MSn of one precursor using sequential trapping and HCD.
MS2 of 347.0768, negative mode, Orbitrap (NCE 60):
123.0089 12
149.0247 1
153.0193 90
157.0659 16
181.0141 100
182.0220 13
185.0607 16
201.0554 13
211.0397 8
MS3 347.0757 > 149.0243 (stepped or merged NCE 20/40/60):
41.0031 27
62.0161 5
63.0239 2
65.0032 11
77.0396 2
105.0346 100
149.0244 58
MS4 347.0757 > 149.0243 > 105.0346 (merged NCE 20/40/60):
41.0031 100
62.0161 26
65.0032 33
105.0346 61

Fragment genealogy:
C17H15O8- -(C9H10O5)-> C8H5O3- -(CO2)-> C7H5O-
{"adduct": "[M-H]-", "formula": "C17H16O8", "smiles": "COC(=O)c1cc(OC)cc(O)c1Oc1cc(C)cc(O)c1C(=O)O"}
